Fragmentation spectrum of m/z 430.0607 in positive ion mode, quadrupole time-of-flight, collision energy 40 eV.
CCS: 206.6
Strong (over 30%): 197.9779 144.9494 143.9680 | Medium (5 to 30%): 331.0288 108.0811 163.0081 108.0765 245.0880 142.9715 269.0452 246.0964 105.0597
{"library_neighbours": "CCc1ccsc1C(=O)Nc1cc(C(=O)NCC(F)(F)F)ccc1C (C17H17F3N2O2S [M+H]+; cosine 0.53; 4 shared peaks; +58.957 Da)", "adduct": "[M+H]+", "candidate_formulas": "C18H15ClF3N3O2S (+2.0 ppm), C15H14Cl2FN7O3 (+3.5 ppm), C23H15ClF3NS (-7.4 ppm), C22H9F2N5OS (+8.9 ppm); 289 CHNOPSFCl formulas within 10 ppm", "formula": "C18H15ClF3N3O2S", "fragments": "197.9779 C8H5ClNOS+; 108.0811 C7H10N+", "name": "3-({[5-(5-chlorothiophen-2-yl)-1,2-oxazol-4-yl]methyl}amino)-4-methyl-N-(2,2,2-trifluoroethyl)benzamide", "smiles": "Cc1ccc(C(=O)NCC(F)(F)F)cc1NCc1cnoc1-c1ccc(Cl)s1"}
